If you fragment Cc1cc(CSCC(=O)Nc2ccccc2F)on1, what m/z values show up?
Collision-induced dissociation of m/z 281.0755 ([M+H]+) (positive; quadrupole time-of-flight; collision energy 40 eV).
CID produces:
96.0452 | 100; 97.0527 | 61 [C5H7NO+]; 128.0172 | 58; 112.0567 | 40 [C6H7FN+]; 100.0221 | 16; 124.0569 | 15 [C7H7FN+]; 114.0377 | 11 [C5H8NS+]; 101.0061 | 9; 92.0502 | 8; 84.0449 | 5 [C4H6NO+]; 68.0501 | 4 [C4H6N+]; 85.0113 | 4
